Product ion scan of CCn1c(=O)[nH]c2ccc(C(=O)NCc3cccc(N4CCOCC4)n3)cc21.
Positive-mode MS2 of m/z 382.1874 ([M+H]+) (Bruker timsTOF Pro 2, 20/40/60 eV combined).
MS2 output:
s (>30%): 161.0719 [C9H9N2O+]	189.0666 [C10H9N2O2+]	382.1882 [C20H24N5O3+]
m (5-30%): 133.0406 [C7H5N2O+]	146.0483	161.0357 [C8H5N2O2+]	177.1027 [C10H13N2O+]	194.1293 [C10H16N3O+]
Ion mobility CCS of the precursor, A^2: 197.9
